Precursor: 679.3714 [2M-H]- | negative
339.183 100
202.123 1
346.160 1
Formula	C19H24N4O2
Precursor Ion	C38H47N8O4-
Fragments	339.183 C19H23N4O2-
Smiles	Cc1cc(NC(=O)NC2CC3(CCCC3)Oc3ccccc32)n(C)n1
Instrument	Bruker timsTOF Pro 2
Collision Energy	20 eV
Ccs	262.4
